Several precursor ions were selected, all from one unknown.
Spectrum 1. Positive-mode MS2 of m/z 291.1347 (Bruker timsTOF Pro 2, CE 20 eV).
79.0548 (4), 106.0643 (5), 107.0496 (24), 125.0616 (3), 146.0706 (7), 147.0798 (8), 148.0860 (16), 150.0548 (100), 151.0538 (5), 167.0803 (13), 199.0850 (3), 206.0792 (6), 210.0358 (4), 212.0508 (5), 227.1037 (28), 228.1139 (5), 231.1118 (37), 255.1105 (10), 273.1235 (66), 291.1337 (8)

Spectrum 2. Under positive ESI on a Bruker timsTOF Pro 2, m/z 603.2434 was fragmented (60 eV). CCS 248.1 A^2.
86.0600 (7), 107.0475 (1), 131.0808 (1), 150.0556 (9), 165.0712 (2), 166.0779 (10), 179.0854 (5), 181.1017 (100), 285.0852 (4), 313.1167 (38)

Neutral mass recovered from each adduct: 290.1274 from 291.1347 as [M+H]+, 290.1271 from 603.2434 as [2M+Na]+.
{"formula": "C15H18N2O4", "fragments": "from the [M+H]+ precursor, 273.1235 C15H17N2O3+; 231.1118 C13H15N2O2+; 167.0803 C8H11N2O2+; 150.0548 C8H8NO2+; 107.0496 C7H7O+", "smiles": "O=C(NC1CC1C1CC1C(=O)O)c1coc(C2CCC2)n1"}
